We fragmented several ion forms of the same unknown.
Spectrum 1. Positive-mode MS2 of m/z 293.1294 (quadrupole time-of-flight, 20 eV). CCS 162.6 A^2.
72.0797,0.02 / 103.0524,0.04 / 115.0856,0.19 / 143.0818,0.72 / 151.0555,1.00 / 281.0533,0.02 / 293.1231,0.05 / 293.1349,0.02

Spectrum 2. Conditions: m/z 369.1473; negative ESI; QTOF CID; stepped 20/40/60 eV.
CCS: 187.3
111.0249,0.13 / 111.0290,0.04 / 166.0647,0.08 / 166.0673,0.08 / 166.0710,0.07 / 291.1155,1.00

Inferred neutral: 324.1483 from 293.1294 as [M+H-CH3OH]+; 324.1491 from 369.1473 as [M+HCOO]-
1. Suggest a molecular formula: C16H21FN2O4
2. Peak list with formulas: from the [M+HCOO]- precursor, 291.1155 C15H16FN2O3-, 166.0673 C9H9FNO-, 111.0249 C6H4FO-
3. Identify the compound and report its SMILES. COC(=O)C(C)(C)CNC(=O)NC1CCOc2ccc(F)cc21
